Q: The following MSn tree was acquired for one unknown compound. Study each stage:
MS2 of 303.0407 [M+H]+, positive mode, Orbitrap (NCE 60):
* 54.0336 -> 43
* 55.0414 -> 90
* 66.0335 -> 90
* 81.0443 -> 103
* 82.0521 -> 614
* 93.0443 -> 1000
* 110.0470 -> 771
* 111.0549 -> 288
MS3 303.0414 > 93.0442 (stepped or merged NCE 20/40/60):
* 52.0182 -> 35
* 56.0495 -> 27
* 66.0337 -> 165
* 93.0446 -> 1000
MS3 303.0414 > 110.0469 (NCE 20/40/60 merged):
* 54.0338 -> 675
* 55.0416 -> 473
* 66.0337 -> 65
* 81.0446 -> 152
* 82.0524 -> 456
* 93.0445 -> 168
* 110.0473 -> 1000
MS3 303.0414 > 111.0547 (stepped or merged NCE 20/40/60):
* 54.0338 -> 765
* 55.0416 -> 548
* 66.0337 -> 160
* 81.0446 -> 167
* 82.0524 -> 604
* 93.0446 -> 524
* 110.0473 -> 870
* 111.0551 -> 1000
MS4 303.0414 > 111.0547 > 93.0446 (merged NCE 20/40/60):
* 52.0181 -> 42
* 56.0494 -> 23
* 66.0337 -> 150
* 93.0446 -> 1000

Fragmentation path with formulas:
C12H10F3N2O2S+ -(C7H5F3O2S)-> C5H5N2+
1. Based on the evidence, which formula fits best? C12H9F3N2O2S
2. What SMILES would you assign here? Nc1cccnc1S(=O)(=O)c1cccc(C(F)(F)F)c1
